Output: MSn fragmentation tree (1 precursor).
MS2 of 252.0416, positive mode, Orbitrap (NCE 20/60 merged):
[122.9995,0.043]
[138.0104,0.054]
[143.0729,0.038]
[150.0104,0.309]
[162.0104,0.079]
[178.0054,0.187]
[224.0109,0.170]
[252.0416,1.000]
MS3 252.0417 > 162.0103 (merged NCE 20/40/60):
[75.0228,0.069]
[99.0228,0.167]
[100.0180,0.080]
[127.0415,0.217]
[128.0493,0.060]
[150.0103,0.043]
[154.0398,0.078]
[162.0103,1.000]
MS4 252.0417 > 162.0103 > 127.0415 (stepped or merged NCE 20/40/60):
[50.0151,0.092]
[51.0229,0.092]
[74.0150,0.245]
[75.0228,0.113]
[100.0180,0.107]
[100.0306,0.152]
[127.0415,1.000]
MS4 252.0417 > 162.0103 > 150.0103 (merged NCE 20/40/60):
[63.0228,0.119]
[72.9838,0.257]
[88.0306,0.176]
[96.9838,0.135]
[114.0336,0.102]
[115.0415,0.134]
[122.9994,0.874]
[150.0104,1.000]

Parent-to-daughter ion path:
C12H11ClNO3+ -(C3H6O3)-> C9H5ClN+ -(Cl)-> C9H5N+
C12H11ClNO3+ -(C3H6O3)-> C9H5ClN+ -(C)-> C8H5ClN+
Which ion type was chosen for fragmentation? [M+H]+. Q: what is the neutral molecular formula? C12H10ClNO3. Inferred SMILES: CCn1cc(C(=O)O)c(=O)c2cc(Cl)ccc21.
